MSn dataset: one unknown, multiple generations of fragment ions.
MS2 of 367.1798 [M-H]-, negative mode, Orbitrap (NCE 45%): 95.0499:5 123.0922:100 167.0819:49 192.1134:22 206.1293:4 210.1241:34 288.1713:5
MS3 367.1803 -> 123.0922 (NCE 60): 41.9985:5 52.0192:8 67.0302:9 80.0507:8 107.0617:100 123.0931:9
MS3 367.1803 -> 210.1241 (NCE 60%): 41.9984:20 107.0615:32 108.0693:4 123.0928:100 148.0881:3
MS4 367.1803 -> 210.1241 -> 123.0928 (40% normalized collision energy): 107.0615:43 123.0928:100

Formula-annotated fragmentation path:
C17H27N4O3S- -(C10H16N2O3S)-> C7H11N2-
C17H27N4O3S- -(C7H11NOS)-> C10H16N3O2- -(C3H5NO2)-> C7H11N2-
Q: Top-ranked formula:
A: C17H28N4O3S
Q: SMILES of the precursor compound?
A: CN=S1(=O)CCC2(CC1)CN(C(=O)c1nc[nH]c1C(C)(C)C)CCO2
